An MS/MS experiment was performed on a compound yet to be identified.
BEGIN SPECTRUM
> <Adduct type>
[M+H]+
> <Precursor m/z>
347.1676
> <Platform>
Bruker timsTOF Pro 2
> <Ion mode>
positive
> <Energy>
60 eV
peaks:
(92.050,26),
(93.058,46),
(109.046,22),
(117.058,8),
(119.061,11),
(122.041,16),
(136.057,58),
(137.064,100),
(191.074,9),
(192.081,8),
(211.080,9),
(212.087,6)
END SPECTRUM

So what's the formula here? C21H19FN4. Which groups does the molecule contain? secondary amine, benzene ring, pyridine, imidazole, aryl fluoride. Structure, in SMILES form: Fc1ccc(C(Cn2cnc3ccccc32)NCc2ccccn2)cc1. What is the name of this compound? [2-(1H-1,3-benzodiazol-1-yl)-1-(4-fluorophenyl)ethyl][(pyridin-2-yl)methyl]amine.
